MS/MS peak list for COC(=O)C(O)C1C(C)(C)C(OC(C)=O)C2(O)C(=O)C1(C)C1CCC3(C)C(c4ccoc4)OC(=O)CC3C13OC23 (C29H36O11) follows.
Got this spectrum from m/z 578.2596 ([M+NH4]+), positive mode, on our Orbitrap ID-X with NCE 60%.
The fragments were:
67.0540	34	C5H7+
91.0540	13	C7H7+
93.0697	12	C7H9+
95.0489	100	C6H7O+
119.0852	9	C9H11+
127.0751	9	C7H11O2+
135.0804	12	C9H11O+
143.0854	11	C11H11+
145.0647	13	C10H9O+
147.0803	9	C10H11O+
155.0702	12	C8H11O3+
163.0752	14	C10H11O2+
171.0806	14	C12H11O+
175.0756	11	C11H11O2+
197.0962	8	C14H13O+
199.0755	13	C13H11O2+
